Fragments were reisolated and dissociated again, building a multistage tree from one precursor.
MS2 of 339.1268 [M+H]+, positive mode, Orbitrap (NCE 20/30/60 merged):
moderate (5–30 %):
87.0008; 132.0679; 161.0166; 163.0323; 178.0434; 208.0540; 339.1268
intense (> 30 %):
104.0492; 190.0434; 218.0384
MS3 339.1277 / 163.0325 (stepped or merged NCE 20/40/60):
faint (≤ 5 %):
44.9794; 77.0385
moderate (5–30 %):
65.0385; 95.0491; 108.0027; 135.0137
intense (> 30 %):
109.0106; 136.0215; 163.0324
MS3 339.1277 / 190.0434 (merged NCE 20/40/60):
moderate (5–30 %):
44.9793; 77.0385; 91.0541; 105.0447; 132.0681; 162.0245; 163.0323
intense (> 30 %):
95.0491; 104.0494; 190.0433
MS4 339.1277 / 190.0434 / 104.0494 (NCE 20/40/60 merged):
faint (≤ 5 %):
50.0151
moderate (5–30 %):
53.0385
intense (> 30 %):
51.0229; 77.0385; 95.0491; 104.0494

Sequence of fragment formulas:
C18H19N4OS+, minus C9H11NO gives C9H8N3S+, minus C2H2N2S gives C7H6N+
{"formula": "C18H18N4OS", "smiles": "c1cccc(-n2ncnc2SCC(=O)Nc2cccc(CC)c2)c1"}
